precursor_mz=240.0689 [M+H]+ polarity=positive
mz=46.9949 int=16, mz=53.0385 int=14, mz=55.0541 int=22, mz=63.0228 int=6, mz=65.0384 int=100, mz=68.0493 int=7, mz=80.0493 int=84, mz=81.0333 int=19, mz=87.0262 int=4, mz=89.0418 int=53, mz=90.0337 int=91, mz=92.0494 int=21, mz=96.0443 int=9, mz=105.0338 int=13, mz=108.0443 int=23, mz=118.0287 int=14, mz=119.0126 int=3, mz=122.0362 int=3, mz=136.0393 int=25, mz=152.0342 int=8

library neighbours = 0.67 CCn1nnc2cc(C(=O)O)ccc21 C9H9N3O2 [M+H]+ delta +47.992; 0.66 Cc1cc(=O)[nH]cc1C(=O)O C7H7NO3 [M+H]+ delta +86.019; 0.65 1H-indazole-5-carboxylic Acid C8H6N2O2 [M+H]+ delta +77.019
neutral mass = 239.0616
candidate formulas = C11H13NO3S (0.0 ppm), C6H14ClN5OS (+3.6 ppm), C11H11ClFN3 (-3.9 ppm), C8H14FNO4S (-4.7 ppm); 8 CHNOPSFCl formulas within 5 ppm
formula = C11H13NO3S
precursor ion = C11H14NO3S+
fragments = 122.0362 C7H6O2+, 105.0338 C7H5O+, 55.0541 C4H7+, 53.0385 C4H5+
smiles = c1(C(=O)O)cccc(N=S2(=O)CCCC2)c1
instrument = Orbitrap ID-X
collision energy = NCE 60%
